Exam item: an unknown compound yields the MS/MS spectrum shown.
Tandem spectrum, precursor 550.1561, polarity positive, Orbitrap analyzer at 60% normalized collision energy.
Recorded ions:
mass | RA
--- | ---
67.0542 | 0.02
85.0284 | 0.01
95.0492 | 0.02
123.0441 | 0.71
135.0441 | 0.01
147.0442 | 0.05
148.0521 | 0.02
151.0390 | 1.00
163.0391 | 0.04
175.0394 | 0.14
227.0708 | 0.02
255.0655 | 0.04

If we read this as [M+NH4]+, the neutral should be 550.1561 - 18.0338 = 532.1223 Da.
Formula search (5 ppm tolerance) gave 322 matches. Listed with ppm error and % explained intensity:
C21H21ClN8O7 +0.2 ppm, 100%
C18H24N6O11S -0.2 ppm, 100%
C26H28O8S2 -0.5 ppm, 100%
C25H24O13 +1.1 ppm, 100%
Candidate C25H24O13 preferred (+1.1 ppm, RDBE 14); candidates such as C26H28O8S2 achieve the same coverage only with more heteroatom kinds.
Annotated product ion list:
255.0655 C15H11O4+, loss of C10H17NO9
175.0394 C10H7O3+, loss of C15H21NO10
163.0391 C9H7O3+, loss of C16H21NO10
151.0390 C8H7O3+, loss of C17H21NO10
147.0442 C9H7O2+, loss of C16H21NO11
123.0441 C7H7O2+, loss of C18H21NO11
Suggested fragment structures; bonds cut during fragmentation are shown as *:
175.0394 *CC1c2cc3c(cc2OC1*)OCO3
163.0391 *C1Oc2cc3c(cc2C1*)OCO3
123.0441 *c1cc2c(cc1*)OCO2
The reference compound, O=C(O)CC(=O)OCC1OC(Oc2ccc3c(c2)OCC2c4cc5c(cc4OC32)OCO5)C(O)C(O)C1O, has the formula C25H24O13.
How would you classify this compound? Furanoisoflavonoids
Typical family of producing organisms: Fabaceae
